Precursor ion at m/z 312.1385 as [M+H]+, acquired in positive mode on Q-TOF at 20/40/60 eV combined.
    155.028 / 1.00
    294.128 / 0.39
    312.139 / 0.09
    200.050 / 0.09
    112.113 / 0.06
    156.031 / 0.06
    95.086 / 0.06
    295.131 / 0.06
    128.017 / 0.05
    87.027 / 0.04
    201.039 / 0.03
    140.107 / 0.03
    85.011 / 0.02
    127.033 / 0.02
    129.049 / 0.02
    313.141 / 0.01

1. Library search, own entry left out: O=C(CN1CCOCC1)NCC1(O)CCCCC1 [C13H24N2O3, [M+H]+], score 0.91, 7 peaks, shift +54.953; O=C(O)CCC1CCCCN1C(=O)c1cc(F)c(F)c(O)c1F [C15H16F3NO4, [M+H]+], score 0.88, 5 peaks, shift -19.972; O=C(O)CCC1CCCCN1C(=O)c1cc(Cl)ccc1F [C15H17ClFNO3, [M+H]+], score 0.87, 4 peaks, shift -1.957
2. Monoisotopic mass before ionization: 311.1304
3. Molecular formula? C14H21N3O3S
4. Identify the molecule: N-(4,5-dimethyl-1,3-thiazol-2-yl)-N'-[(1-hydroxycyclohexyl)methyl]ethanediamide
5. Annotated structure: Cc1nc(NC(=O)C(=O)NCC2(O)CCCCC2)sc1C
